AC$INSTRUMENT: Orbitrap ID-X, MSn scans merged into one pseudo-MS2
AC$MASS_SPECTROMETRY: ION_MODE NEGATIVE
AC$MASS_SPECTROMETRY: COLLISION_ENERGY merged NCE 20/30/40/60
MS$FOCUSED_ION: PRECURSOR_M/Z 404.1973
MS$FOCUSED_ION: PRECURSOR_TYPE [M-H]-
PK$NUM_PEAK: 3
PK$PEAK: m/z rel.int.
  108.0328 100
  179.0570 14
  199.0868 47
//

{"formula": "C24H27N3O3", "smiles": "CC(C)(COCc1ccccc1)NC(=O)Nc1ccc(=O)n(Cc2ccccc2)c1"}
